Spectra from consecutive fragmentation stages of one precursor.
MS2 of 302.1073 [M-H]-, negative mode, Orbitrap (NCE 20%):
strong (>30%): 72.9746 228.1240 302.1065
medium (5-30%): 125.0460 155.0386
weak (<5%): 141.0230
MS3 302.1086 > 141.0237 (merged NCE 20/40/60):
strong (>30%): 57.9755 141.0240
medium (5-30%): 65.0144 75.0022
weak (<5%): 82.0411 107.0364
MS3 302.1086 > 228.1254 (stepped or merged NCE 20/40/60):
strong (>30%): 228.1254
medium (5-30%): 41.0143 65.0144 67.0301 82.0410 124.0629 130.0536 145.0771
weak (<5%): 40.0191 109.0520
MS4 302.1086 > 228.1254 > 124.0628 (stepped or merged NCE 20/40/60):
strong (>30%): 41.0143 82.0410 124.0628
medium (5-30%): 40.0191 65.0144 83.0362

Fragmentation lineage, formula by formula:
C14H16N5OS- -(C10H11NO)-> C4H5N4S-
Question: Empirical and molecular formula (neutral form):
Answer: C14H17N5OS
Question: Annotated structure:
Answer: Nc1cc(N)nc(SCC(=O)NC(C)c2ccccc2)n1
